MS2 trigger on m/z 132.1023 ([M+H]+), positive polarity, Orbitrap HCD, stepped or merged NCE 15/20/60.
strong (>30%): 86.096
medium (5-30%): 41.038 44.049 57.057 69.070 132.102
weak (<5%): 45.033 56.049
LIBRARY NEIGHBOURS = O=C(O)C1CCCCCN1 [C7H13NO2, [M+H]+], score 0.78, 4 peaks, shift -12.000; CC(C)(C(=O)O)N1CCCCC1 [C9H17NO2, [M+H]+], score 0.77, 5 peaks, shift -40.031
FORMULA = C6H13NO2
CLASS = Carboxylic acids and derivatives / Amino acids, peptides, and analogues
NP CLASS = Amino acids and Peptides; Small peptides; Aminoacids
NAME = l-isoleucine
SMILES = C(C)C(C)C(N)C(=O)O
